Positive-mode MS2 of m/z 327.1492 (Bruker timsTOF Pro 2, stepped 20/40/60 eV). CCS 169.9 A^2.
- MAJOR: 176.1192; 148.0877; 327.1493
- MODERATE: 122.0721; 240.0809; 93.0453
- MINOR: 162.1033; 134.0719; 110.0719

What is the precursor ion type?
[M+H]+
Neutral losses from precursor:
C4H9NO (morpholine) to 240.0809
Formula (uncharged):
C14H22N4O3S
Candidate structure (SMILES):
Cc1ccnc(N2CCCC(S(=O)(=O)N3CCOCC3)C2)n1
Compound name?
4-{[1-(4-methylpyrimidin-2-yl)piperidin-3-yl]sulfonyl}morpholine
